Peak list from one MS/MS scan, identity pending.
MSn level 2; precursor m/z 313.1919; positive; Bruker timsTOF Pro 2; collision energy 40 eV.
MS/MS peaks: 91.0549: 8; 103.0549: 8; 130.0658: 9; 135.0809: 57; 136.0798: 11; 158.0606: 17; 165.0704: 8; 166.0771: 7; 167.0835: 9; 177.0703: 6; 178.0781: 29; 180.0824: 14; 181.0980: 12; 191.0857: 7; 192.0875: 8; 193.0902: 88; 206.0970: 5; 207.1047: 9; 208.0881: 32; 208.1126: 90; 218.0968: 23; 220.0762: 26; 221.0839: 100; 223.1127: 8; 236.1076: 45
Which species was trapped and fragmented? [M+H]+. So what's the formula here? C19H24N2O2. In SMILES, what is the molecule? N(C(=O)C(C)(OC)c1ccccc1)c1cccc(CN(C)C)c1. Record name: N-{3-[(dimethylamino)methyl]phenyl}-2-methoxy-2-phenylpropanamide.
